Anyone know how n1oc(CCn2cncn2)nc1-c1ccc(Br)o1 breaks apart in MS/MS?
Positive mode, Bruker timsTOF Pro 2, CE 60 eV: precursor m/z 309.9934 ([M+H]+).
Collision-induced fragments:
> 30 % at m/z 156.940, 116.934 [C3H2Br+], 104.933, 70.040 [C2H4N3+].
5–30 % at m/z 184.935 [C5H2BrN2O+], 132.926, 92.037 [C5H4N2+], 82.040 [C3H4N3+].
Ion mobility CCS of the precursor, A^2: 160.3
